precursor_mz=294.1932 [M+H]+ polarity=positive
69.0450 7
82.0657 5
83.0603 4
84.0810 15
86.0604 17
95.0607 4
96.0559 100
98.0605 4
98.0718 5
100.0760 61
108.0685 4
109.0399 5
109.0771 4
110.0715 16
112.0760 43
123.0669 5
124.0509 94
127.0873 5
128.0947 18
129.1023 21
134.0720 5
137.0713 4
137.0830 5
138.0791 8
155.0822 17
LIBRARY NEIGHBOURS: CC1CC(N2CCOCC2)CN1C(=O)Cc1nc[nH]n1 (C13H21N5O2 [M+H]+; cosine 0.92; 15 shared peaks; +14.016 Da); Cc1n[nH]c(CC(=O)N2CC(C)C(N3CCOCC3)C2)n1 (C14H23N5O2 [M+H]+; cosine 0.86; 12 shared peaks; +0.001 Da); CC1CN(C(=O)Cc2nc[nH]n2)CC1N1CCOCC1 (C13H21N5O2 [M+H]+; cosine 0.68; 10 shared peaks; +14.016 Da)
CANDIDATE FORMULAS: C14H23N5O2 (+2.6 ppm), C12H28N3O3P (-3.1 ppm), C13H27NO6 (+7.1 ppm), C9H21F2N9 (-9.8 ppm); 9 CHNOPSFCl formulas within 10 ppm
FORMULA: C14H23N5O2
SMILES: Cc1n[nH]c(CC(=O)N2CC(N3CCOCC3)CC2C)n1
INSTRUMENT: Bruker timsTOF Pro 2
COLLISION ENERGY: 60 eV
CCS: 165.7
